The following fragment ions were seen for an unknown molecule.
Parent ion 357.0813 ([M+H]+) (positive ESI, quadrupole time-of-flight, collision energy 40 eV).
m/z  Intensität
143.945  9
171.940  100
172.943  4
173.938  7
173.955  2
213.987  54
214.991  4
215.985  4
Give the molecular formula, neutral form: C15H21BrN2O3
Connectivity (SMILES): CC(CN(C(=O)c1cc(Br)cn1C(C)C)C1CC1)C(=O)O
